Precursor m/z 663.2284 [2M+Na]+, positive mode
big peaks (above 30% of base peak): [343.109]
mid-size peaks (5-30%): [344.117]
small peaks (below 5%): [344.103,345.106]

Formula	C16H20N2O3S
Fragments	343.109 C16H20N2NaO3S+
Instrument	Bruker timsTOF Pro 2
Collision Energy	20 eV
Ccs	256.7
